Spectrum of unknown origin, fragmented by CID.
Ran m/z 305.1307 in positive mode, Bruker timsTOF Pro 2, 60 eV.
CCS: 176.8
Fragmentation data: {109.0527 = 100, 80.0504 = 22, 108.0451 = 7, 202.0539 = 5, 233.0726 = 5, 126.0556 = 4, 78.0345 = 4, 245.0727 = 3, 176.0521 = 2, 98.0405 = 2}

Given [M+H]+, one obtains M = 305.1307 - 1.0073 = 304.1234 Da.
Mass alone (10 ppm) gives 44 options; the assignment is C16H17FN2O3, error +3.6 ppm, RDBE 9.
Candidate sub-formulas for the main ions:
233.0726 C12H10FN2O2+, loss of C4H8O
202.0539 C11H7FN2O+, loss of C5H11O2
109.0527 C6H7NO+, loss of C10H11FNO2
Give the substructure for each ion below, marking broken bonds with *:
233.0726 *c1cc(F)ccc1NC(=O)c1ccn(*)c(=O)c1
109.0527 *c1ccn(C)c(=O)c1
Compound: N-[4-fluoro-2-(propan-2-yloxy)phenyl]-1-methyl-2-oxo-1,2-dihydropyridine-4-carboxamide. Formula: C16H17FN2O3. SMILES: CC(C)Oc1cc(F)ccc1NC(=O)c1ccn(C)c(=O)c1.
